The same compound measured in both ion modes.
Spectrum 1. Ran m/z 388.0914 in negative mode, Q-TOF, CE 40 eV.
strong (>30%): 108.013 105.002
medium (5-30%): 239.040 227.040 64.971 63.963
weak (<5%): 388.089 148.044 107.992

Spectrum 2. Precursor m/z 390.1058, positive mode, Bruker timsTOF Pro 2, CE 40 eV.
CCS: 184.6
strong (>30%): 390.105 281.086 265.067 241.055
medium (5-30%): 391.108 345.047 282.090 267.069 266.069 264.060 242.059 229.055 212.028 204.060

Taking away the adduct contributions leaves 389.0987 from 388.0914 as [M-H]-, 389.0985 from 390.1058 as [M+H]+.
FORMULA	C17H19N5O2S2
FRAGMENTS	from the [M+H]+ precursor, 345.047 C15H13N4O2S2+, 281.086 C15H13N4S+, 241.055 C12H9N4S+, 229.055 C11H9N4S+, 212.028 C11H6N3S+
SMILES	CN(C)S(=O)(=O)C1(CNc2nc(-c3ccccn3)nc3sccc23)CC1
